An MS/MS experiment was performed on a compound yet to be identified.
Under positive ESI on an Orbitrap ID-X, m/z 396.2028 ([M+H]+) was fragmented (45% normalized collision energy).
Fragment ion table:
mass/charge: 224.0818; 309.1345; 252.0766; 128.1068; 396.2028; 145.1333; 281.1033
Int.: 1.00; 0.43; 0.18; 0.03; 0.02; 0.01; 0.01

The [M+H]+ assignment implies a neutral mass of 396.2028 - 1.0073 = 395.1955 Da.
5 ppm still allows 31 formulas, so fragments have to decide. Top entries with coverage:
C13H26F5N5O3 -0.1 ppm, 40%
C21H25N5O3 -0.5 ppm, 100%
C12H27FN9O3P -0.8 ppm, 100%
C13H29N7O5S +1.1 ppm, 40%
C16H26ClN9O +1.6 ppm, 40%
Rather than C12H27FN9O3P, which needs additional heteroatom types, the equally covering C21H25N5O3 is selected (-0.5 ppm, RDBE 12).
Key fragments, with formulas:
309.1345 C17H17N4O2+, loss of morpholine (C4H9NO)
252.0766 C14H10N3O2+, loss of C7H16N2O
224.0818 C13H10N3O+, loss of C8H16N2O2
Structural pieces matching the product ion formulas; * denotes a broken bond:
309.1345 *CCCNC(=O)Cn1c(=O)n(-c2ccccc2)c2ncccc21
252.0766 *C(=O)Cn1c(=O)n(-c2ccccc2)c2ncccc21
224.0818 *Cn1c(=O)n(-c2ccccc2)c2ncccc21
Name: N-[3-(MORPHOLIN-4-YL)PROPYL]-2-{2-OXO-3-PHENYL-1H,2H,3H-IMIDAZO[4,5-B]PYRIDIN-1-YL}ACETAMIDE; Formula: C21H25N5O3; SMILES: O=C(Cn1c(=O)n(-c2ccccc2)c2ncccc21)NCCCN1CCOCC1
